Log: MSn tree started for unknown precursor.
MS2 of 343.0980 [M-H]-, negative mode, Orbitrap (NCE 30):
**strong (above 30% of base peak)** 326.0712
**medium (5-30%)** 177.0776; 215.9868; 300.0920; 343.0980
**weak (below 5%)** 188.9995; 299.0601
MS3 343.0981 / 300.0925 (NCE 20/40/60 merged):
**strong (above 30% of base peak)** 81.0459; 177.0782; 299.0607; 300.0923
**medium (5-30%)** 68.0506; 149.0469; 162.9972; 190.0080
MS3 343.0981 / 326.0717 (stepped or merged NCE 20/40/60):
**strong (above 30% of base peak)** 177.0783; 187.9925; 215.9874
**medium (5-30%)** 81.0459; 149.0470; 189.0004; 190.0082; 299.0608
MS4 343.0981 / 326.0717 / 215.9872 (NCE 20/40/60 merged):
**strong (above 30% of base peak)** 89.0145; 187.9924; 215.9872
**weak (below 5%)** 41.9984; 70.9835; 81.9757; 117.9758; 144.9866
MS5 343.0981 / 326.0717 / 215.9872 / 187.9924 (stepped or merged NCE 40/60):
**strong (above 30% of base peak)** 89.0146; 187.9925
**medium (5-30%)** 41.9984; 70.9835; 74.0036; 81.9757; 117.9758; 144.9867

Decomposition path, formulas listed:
C15H15N6O2S-, minus CHNO gives C14H14N5OS-
C15H15N6O2S-, minus H3N gives C15H12N5O2S-, minus C6H10N2 gives C9H2N3O2S-, minus CO gives C8H2N3OS-
1. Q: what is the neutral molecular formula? C15H16N6O2S
2. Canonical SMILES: CCn1nc(C)cc1C(=O)Nc1nc(-c2c[nH]c(C(N)=O)c2)cs1
